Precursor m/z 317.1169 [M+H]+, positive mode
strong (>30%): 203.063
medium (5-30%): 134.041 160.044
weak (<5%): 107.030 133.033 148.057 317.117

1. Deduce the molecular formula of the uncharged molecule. C14H13FN6O2
2. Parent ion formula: C14H14FN6O2+
3. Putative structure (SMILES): COc1nc(NC(=O)c2cc(C)n(-c3ccc(F)cc3)n2)n[nH]1
4. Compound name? 1-(4-fluorophenyl)-N-(5-methoxy-1H-1,2,4-triazol-3-yl)-5-methyl-1H-pyrazole-3-carboxamide
5. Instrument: Bruker timsTOF Pro 2
6. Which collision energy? 20/40/60 eV combined
